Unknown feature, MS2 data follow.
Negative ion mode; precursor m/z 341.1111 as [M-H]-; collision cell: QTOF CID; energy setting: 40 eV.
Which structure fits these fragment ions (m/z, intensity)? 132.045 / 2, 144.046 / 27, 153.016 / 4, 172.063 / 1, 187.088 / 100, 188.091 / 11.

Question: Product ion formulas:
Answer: 153.016 C8H3F2O-, 144.046 C9H6NO-
Question: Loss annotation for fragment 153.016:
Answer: C11H12N2O
Question: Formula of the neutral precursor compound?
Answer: C19H16F2N2O2
Question: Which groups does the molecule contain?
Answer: amide, lactam, benzene ring, pyrrolidine, aryl fluoride
Question: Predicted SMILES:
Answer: O=C(Cc1cc(F)ccc1F)N1CCC2(C1)C(=O)Nc1ccccc12
